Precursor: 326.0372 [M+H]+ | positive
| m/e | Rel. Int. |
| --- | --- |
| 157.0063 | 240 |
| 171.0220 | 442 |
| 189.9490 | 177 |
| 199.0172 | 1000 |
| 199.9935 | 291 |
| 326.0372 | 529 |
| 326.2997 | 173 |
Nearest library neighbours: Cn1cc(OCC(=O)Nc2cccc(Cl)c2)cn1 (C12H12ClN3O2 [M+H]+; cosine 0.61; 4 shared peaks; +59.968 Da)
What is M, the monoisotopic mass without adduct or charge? 325.0288
Formula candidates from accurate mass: C10H13ClFN3O4S (0.0 ppm), C9H11ClF2N5O2P (-2.4 ppm), C13H12ClN3O3S (+3.5 ppm), C8H12FN5O4S2 (-4.8 ppm); 48 CHNOPSFCl formulas within 5 ppm
Formula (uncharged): C13H12ClN3O3S
For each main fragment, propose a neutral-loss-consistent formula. 199.9935 C8H7ClNOS+, 199.0172 C7H7N2O3S+, 171.0220 C6H7N2O2S+, 157.0063 C5H5N2O2S+
Please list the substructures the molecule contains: amide; thioether; benzene ring; pyrimidine; aryl chloride
Any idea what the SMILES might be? O=C(CSCc1cc(=O)[nH]c(=O)[nH]1)Nc1ccc(Cl)cc1
Name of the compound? N-(4-chlorophenyl)-2-{[(2,6-dioxo-1,2,3,6-tetrahydro-4-pyrimidinyl)methyl]sulfanyl}acetamide
Which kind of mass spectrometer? Orbitrap ID-X
Which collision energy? 20% (normalized)
